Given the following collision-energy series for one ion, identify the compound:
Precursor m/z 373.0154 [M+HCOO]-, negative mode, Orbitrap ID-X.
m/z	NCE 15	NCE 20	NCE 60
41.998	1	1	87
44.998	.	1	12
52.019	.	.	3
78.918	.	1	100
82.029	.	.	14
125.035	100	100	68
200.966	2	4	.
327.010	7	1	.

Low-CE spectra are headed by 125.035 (C5H5N2O2-); high-CE spectra are headed by 78.918 (Br-).
Molecular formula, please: C11H13BrN4O3. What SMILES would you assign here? Cn1cc(Br)cc(NC(=O)NC2(C(N)=O)CC2)c1=O. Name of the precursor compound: 1-{[(5-bromo-1-methyl-2-oxo-1,2-dihydropyridin-3-yl)carbamoyl]amino}cyclopropane-1-carboxamide.
